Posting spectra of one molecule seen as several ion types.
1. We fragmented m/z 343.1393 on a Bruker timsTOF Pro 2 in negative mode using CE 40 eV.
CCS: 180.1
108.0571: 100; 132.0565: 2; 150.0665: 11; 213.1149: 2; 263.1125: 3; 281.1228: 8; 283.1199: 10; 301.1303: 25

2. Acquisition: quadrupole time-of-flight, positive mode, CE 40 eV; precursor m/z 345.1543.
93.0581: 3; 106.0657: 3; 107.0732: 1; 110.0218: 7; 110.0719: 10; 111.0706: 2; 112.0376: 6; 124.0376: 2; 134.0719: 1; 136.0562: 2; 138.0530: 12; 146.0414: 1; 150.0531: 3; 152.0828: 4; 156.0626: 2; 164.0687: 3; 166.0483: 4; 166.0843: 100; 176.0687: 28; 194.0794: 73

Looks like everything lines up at 344.1466 from 343.1393 as [M-H]-, 344.1470 from 345.1543 as [M+H]+ neutral.
Formula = C15H19F3N4O2
Fragments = from the [M+H]+ precursor, 194.0794 C8H11F3NO+, 176.0687 C8H9F3N+, 166.0843 C7H11F3N+, 138.0530 C5H7F3N+, 110.0218 C3H3F3N+
Smiles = CC(=O)Nc1cccnc1NC(=O)C1CCN(CC(F)(F)F)CC1
